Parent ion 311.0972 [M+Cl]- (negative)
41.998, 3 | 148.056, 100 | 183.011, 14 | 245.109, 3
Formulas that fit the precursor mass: C8H17FN8S (-1.1 ppm), C15H17FN2O2 (+1.4 ppm), C10H20F4N2S (-1.9 ppm); 11 CHNOPSFCl formulas within 5 ppm
What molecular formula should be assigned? C15H17FN2O2
Give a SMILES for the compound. Cc1cc(F)cc2[nH]c(C(=O)NC3(CCO)CC3)cc12
Instrument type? Orbitrap ID-X
Energy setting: NCE 60
